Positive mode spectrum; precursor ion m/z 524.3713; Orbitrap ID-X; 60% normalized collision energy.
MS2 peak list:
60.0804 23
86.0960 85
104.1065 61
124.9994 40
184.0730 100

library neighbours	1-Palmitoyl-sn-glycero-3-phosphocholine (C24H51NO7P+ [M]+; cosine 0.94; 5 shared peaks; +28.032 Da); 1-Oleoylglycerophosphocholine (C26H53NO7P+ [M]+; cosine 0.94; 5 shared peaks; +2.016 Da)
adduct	[M]+
formula	C26H55NO7P+
fragments	184.0730 C5H15NO4P+, 104.1065 C5H14NO+, 86.0960 C5H12N+
class	Glycerophospholipids
smiles	O=C(CCCCCCCCCCCCCCCCC)OCC(O)COP(=O)(O)OCC[N+](C)(C)C
